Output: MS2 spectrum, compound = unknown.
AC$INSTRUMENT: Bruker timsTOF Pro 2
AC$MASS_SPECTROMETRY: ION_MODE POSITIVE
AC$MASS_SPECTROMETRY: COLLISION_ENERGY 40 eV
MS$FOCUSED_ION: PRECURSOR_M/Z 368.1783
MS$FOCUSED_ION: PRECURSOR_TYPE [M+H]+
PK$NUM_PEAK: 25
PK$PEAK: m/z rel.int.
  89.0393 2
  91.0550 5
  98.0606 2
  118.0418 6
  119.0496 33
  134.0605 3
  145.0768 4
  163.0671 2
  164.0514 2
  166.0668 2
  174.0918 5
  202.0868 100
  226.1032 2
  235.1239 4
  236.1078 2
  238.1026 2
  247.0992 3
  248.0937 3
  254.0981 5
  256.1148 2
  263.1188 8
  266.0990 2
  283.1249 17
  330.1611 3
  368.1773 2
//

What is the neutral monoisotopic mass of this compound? 367.1696. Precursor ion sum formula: C21H23FN3O2+. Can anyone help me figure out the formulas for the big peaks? 283.1249 C17H16FN2O+, 254.0981 C16H13FNO+, 248.0937 C16H12N2O+, 247.0992 C17H13NO+, 202.0868 C12H12NO2+, 174.0918 C11H12NO+, 119.0496 C8H7O+. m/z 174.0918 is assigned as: C11H12NO+. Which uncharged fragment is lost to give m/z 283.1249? C4H7NO. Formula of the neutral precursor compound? C21H22FN3O2. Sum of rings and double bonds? 12. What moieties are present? amide, lactam, secondary amine, benzene ring, aryl fluoride. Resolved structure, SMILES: c1(F)c(NC(=O)c2ccc(CN3CCCC3=O)cc2)ccc2c1CCNC2.
